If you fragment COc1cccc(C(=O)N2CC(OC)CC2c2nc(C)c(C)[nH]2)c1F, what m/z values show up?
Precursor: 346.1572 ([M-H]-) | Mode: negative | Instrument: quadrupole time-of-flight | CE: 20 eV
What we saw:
peak_mz = 95.030 145.076 188.079 188.083 280.110 294.126 312.137 314.131
Abundance = 4 5 6 21 8 37 36 100
label = [C6H4F-] - - [C10H10N3O-] - - [C17H18N3O3-] [C17H17FN3O2-]
CCS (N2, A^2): 180.1
